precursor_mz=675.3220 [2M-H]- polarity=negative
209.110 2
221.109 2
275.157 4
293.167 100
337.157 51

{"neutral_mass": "338.1642", "formula": "C17H23FN2O4", "smiles": "c1(F)ccc(N2CCC(O)CC2)c(C(C)NC(=O)C(C)C(=O)O)c1", "instrument": "Bruker timsTOF Pro 2", "collision_energy": "stepped 20/40/60 eV", "ccs": "250.9"}
